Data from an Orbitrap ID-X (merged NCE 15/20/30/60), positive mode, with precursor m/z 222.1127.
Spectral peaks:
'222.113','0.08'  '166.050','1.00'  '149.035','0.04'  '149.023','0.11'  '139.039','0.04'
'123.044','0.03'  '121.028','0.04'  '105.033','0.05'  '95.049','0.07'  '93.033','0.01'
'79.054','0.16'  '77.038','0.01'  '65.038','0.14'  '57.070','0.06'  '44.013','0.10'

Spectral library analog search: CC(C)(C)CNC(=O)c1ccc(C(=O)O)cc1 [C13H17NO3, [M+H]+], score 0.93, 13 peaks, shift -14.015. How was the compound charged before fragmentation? [M+H]+. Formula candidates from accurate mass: C12H15NO3 (+1.0 ppm), C10H17F2NS (+2.0 ppm), C9H16FNO4 (-4.1 ppm), C7H16ClN5O (+4.9 ppm). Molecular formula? C12H15NO3. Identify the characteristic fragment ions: 105.033 = benzoyl, 57.070 = butyl cation. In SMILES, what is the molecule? CC(C)(C)NC(=O)c1ccc(C(=O)O)cc1.
